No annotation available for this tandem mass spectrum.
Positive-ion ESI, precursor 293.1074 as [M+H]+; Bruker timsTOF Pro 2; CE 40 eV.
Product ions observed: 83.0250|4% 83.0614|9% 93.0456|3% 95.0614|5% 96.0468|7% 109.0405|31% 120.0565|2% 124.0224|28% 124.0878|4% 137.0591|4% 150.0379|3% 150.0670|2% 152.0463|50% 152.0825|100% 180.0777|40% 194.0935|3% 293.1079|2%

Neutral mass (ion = [M+H]+): 293.1074 - 1.0073 = 292.1001 Da.
Formula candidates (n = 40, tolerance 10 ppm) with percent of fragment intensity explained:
C10H17FN4O3S -1.4 ppm, 100%
C13H16N4O2S +2.5 ppm, 100%
C8H17ClN8S +5.4 ppm, 100%
C10H14F2N4O4 +6.2 ppm, 100%
C13H16N4O2S and C8H17ClN8S tie on the fragments. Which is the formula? C13H16N4O2S (+2.5 ppm, RDBE 8).
Which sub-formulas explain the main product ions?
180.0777 C8H10N3O2+, loss of C5H7NS
152.0825 C7H10N3O+, loss of C6H7NOS
152.0463 C6H6N3O2+, loss of C7H11NS
124.0878 C6H10N3+, loss of C7H7NO2S
124.0224 C6H6NS+, loss of C7H11N3O2
109.0405 C5H5N2O+, loss of C8H12N2OS
83.0614 C4H7N2+, loss of C9H10N2O2S
Bond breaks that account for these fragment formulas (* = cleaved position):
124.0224 *CC(*)c1nc(C)cs1
109.0405 *c1nccc(OC)n1
With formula C13H16N4O2S, the structure that explains the spectrum is COc1ccnc(N2CCOC(c3nc(C)cs3)C2)n1.
